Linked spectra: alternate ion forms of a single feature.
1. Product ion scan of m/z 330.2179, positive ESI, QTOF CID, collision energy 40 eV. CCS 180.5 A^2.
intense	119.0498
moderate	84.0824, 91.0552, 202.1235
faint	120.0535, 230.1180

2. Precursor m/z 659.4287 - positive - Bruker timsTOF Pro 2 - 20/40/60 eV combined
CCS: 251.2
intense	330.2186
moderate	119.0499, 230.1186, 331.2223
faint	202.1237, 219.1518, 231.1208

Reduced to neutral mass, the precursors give 329.2106 from 330.2179 as [M+H]+; 329.2107 from 659.4287 as [2M+H]+.
FORMULA: C19H27N3O2
FRAGMENTS: from the [M+H]+ precursor, 230.1180 C14H16NO2+, 202.1235 C13H16NO+, 119.0498 C8H7O+, 91.0552 C7H7+, 84.0824 C5H10N+
SMILES: Cc1ccc(C(=O)N2CCCC(C(=O)N3CCCC(N)C3)C2)cc1
